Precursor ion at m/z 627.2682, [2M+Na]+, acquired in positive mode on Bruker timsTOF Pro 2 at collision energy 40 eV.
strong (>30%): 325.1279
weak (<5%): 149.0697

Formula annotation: C15H18N4O3
Name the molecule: 1-{[3-(3-methoxyphenyl)-1,2,4-oxadiazol-5-yl]methyl}pyrrolidine-2-carboxamide
Structure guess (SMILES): COc1cccc(-c2noc(CN3CCCC3C(N)=O)n2)c1
